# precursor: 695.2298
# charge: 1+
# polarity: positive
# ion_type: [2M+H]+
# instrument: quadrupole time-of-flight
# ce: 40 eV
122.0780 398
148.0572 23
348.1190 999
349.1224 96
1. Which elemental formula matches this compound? C14H19F2N3O3S
2. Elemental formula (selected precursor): C28H39F4N6O6S2+
3. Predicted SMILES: CNS(=O)(=O)c1cccc(CNC(=O)N2CCCC2C(F)F)c1
